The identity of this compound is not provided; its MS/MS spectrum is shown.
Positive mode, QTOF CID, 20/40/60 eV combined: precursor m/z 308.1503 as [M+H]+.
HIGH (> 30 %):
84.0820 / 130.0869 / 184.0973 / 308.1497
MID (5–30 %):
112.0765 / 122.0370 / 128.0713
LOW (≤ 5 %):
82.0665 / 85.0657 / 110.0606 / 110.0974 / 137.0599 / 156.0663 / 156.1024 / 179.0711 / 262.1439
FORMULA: C16H21NO5
SMILES: COc1ccccc1OCCC(=O)N1CCC(C)(C(=O)O)C1
